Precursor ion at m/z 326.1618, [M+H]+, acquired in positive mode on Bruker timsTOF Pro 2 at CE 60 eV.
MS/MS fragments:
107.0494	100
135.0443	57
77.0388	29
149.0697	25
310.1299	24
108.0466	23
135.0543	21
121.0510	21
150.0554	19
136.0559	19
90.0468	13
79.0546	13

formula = C17H19N5O2
smiles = n1c(NCc2ccc(C(=O)O)cc2)ccc2nnc(C(C)(C)C)n12
